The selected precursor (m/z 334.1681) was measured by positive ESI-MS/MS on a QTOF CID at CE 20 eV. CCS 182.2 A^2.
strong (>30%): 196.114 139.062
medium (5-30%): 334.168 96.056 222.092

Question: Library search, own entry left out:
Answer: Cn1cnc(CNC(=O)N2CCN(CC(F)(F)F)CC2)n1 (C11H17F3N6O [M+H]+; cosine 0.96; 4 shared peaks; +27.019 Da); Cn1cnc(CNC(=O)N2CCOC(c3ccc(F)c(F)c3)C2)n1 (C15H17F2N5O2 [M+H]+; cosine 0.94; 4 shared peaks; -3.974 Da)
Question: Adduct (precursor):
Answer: [M+H]+
Question: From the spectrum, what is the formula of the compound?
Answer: C16H20FN5O2
Question: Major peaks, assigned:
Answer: 222.092 C12H13FNO2+; 196.114 C11H15FNO+; 139.062 C5H7N4O+; 96.056 C4H6N3+
Question: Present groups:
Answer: urea, benzene ring, morpholine, aryl fluoride
Question: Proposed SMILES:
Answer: Cc1cc(C2CN(C(=O)NCc3ncn(C)n3)CCO2)ccc1F
Question: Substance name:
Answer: 2-(4-fluoro-3-methylphenyl)-N-[(1-methyl-1H-1,2,4-triazol-3-yl)methyl]morpholine-4-carboxamide
